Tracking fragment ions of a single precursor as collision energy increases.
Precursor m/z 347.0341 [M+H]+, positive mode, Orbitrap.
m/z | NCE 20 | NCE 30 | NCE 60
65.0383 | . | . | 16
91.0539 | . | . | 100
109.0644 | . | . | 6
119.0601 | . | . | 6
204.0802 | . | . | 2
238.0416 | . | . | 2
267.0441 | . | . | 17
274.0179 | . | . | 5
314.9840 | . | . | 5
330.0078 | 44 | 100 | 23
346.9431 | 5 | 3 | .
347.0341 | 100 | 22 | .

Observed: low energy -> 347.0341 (C17H13Cl2N2O2+) base peak; high energy -> 91.0539 (C7H7+) base peak.
Q: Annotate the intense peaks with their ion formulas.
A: 330.0078 C17H10Cl2NO2+; 91.0539 C7H7+
Q: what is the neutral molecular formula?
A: C17H12Cl2N2O2
Q: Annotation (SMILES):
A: Cc1ccc(N=c2oc3c(Cl)cc(Cl)cc3cc2C(N)=O)cc1
